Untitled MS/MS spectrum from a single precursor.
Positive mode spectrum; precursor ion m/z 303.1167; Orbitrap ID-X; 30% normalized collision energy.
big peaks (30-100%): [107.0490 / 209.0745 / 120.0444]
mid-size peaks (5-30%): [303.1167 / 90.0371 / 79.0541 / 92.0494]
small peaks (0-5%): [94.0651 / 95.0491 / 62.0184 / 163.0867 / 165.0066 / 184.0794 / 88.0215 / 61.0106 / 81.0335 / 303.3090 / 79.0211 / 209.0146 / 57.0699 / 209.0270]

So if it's [M+H]+, the molecule itself is 303.1167 - 1.0073 = 302.1094 Da.
Neutral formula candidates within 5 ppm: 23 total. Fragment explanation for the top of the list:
C16H18N2O2S +1.7 ppm, 99%
C13H19FN2O3S -2.0 ppm, 99%
C15H20ClFO3 +3.1 ppm, 69%
C14H20FO4P +3.6 ppm, 69%
Equal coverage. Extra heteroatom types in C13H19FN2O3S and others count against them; C16H18N2O2S stands (+1.7 ppm, RDBE 9).
Interpreting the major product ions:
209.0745 C10H13N2OS+, loss of C6H6O
120.0444 C7H6NO+, loss of C9H13NOS
107.0490 C7H7O+, loss of C9H12N2OS
90.0371 C3H8NS+, loss of C13H11NO2
79.0541 C6H7+, loss of C10H12N2O2S
Suggested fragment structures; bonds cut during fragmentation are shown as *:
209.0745 *CN(CCS*)C(=O)Cc1cccnc1
120.0444 *C(=O)Cc1cccnc1
107.0490 *CCC(*)c1ccco1
Formula C16H18N2O2S - structure O=C(Cc1cccnc1)N1CCSC(c2ccco2)CC1.
